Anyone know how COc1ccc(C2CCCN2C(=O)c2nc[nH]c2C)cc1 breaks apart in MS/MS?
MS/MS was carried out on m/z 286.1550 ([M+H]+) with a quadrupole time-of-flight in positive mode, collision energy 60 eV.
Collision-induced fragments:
81.0455;14[C4H5N2+]  91.0551;19[C7H7+]  103.0549;14[C8H7+]  109.0404;100[C5H5N2O+]  121.0656;20[C8H9O+]  128.0624;10[C10H8+]  131.0497;17[C9H7O+]  146.0730;9[C8H8N3+]
